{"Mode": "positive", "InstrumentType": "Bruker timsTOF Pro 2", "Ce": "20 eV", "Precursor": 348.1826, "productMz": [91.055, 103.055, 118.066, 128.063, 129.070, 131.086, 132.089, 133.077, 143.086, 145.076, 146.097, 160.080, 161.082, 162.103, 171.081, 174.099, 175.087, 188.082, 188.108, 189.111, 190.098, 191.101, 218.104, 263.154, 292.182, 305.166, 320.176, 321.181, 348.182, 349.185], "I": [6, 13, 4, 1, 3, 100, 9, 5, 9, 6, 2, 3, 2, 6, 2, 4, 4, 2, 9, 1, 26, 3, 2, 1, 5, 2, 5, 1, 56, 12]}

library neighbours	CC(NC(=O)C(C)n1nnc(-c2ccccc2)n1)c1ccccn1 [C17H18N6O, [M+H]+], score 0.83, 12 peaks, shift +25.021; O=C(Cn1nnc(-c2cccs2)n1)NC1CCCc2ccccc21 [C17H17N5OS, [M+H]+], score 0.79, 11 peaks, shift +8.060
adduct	[M+H]+
formula	C20H21N5O
rdbe	13
groups	amide, benzene ring
smiles	Cc1ccc(-c2nnn(CC(=O)NCC3(c4ccccc4)CC3)n2)cc1
name	2-[5-(4-methylphenyl)-2H-1,2,3,4-tetrazol-2-yl]-N-[(1-phenylcyclopropyl)methyl]acetamide
